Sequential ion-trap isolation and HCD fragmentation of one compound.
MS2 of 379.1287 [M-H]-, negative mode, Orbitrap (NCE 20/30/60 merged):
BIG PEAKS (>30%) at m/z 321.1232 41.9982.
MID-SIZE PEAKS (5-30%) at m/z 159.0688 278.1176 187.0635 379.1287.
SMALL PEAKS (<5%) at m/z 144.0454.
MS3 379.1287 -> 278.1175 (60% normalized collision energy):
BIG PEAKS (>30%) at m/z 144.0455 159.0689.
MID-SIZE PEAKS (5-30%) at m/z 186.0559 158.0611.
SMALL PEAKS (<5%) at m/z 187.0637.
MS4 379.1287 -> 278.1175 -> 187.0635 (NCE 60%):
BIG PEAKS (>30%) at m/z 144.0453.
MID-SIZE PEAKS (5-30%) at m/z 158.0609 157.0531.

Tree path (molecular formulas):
C21H19N2O5- -(C3H3NO3)-> C18H16NO2- -(C7H7)-> C11H9NO2-
Proposed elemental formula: C21H20N2O5
Compound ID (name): Varespladib
Structure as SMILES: CCc1c(C(=O)C(N)=O)c2c(OCC(=O)O)cccc2n1Cc1ccccc1
